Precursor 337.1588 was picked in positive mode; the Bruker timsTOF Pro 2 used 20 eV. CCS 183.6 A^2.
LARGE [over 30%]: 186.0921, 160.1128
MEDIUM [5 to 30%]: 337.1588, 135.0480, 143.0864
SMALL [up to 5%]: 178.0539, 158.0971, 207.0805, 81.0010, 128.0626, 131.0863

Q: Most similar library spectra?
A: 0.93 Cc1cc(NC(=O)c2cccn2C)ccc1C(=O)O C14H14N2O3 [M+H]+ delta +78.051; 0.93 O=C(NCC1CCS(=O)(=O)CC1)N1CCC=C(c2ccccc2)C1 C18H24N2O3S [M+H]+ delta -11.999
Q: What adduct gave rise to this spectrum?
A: [M+H]+
Q: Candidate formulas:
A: C17H24N2O3S (+2.3 ppm), C16H29ClO3S (-3.2 ppm), C16H26ClFO4 (+3.4 ppm), C12H25ClN6OS (+4.8 ppm); 51 CHNOPSFCl formulas within 10 ppm
Q: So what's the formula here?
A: C17H24N2O3S
Q: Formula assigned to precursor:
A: C17H25N2O3S+
Q: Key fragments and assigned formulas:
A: 186.0921 C12H12NO+, 178.0539 C6H12NO3S+, 160.1128 C11H14N+, 143.0864 C11H11+, 135.0480 C5H11O2S+
Q: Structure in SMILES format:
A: CC(CCS(C)(=O)=O)NC(=O)N1CCC=C(c2ccccc2)C1
